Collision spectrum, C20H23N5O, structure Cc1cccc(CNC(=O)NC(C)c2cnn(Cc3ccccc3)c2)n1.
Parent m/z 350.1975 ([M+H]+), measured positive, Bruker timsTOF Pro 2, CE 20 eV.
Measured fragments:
91.054 2 C7H7+
123.092 21 C7H11N2+
149.072 11 C8H9N2O+
166.098 12 C8H12N3O+
185.108 100 C12H13N2+
202.135 2 C12H16N3+
350.199 3 C20H24N5O+
Ion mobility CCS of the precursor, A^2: 184.2
